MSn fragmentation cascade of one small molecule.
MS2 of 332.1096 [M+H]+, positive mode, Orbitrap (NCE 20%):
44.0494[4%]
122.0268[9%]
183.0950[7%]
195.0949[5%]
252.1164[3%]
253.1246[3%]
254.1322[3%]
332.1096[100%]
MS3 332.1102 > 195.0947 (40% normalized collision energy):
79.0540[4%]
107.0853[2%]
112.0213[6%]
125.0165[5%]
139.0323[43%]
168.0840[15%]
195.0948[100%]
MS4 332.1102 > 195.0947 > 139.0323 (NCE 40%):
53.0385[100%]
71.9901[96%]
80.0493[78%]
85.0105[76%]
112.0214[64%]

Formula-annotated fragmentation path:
C13H22N3O3S2+ -(C3H7NO3S)-> C10H15N2S+ -(C4H8)-> C6H7N2S+
Which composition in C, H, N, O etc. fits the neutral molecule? C13H21N3O3S2. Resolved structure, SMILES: CCC1CCc2nc(NC(=O)CN(C)S(C)(=O)=O)sc2C1.
